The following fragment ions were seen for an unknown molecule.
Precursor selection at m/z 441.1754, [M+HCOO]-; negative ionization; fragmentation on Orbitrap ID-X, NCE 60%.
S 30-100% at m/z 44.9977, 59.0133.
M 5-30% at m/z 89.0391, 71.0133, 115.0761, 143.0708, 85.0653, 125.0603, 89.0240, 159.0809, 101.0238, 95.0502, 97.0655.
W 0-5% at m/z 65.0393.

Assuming [M+HCOO]-, what neutral mass results? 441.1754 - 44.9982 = 396.1772 Da.
Candidate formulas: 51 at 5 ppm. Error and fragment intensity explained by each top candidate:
C17H20N10O2 +0.3 ppm, 100%
C20H28O8 -3.1 ppm, 100%
C24H28O3S +3.2 ppm, 100%
Result: C20H28O8 (-3.1 ppm, RDBE 7). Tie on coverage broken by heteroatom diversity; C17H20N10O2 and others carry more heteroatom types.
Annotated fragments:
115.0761 C6H11O2-, loss of C15H18O8
89.0391 C7H5-, loss of C14H24O10
71.0133 C3H3O2-, loss of C18H26O8
59.0133 C2H3O2-, loss of C19H26O8; acetate or sugar cross-ring ion
44.9977 CHO2-, loss of C20H28O8
Fragment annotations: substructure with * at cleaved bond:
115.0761 *OC(*)C=CCCCO
89.0391 *C#CC#CC=CC
71.0133 *C(O)C(*)CO
Our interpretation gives Lobetyolin (C20H28O8): CC=CC#CC#CC(O)C(C=CCCCO)OC1OC(CO)C(O)C(O)C1O
Into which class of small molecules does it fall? Lipids and lipid-like molecules / Fatty Acyls
What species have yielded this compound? Platycodon grandiflorus, Codonopsis pilosula, Pratia nummularia, Codonopsis clematidea and others
